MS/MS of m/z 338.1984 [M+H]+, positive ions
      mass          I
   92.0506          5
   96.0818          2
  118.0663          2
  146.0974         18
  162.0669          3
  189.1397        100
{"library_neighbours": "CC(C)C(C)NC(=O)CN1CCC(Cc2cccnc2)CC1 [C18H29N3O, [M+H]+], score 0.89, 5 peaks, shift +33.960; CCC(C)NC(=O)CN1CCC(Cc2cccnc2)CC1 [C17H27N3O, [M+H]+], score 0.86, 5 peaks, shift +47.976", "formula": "C19H23N5O", "groups": "tertiary amine, pyridine, piperidine, pyrazole", "smiles": "Cn1cc(-c2cc(CN3CCC(Cc4cccnc4)CC3)on2)cn1", "instrument": "Bruker timsTOF Pro 2", "collision_energy": "40 eV", "ccs": "195.0"}
